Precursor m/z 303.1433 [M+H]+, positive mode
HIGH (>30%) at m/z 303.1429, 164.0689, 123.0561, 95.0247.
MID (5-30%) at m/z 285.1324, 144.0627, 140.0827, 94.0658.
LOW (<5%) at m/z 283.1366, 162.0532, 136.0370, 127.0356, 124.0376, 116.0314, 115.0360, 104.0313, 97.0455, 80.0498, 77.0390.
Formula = C13H17F3N4O
Groups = amide; secondary amine; piperidine; pyrrolidine; pyrazole; trifluoromethyl
Smiles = CCn1ccc(C(=O)NCC23CNCC2(C(F)(F)F)C3)n1
Name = rac-1-ethyl-N-{[(1R,5S)-5-(trifluoromethyl)-3-azabicyclo[3.1.0]hexan-1-yl]methyl}-1H-pyrazole-3-carboxamide
Instrument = Bruker timsTOF Pro 2
Collision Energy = stepped 20/40/60 eV
Ccs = 164.5
